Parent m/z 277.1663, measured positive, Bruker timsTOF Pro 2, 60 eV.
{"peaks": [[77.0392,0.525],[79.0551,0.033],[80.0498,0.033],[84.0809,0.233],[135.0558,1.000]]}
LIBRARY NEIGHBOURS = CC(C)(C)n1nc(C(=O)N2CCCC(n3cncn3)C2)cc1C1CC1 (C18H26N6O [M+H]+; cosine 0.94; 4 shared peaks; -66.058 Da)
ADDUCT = [M+H]+
FORMULA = C14H20N4O2
PRECURSOR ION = C14H21N4O2+
FRAGMENTS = 135.0558 C7H7N2O+, 84.0809 C5H10N+, 77.0392 C6H5+
DIAGNOSTIC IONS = 84.0809 = tetrahydropyridinium (piperidine type)
SMILES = NC(=O)CC1CCCCN1C(=O)c1cc(C2CC2)[nH]n1
